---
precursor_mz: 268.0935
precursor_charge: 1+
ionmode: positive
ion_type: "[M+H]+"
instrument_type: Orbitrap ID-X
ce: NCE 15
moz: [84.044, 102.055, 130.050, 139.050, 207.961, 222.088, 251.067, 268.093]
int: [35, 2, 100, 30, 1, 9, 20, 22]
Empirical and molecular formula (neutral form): C11H13N3O5
SMILES: NC(CCC(=O)Nc1ccc([N+](=O)[O-])cc1)C(=O)O
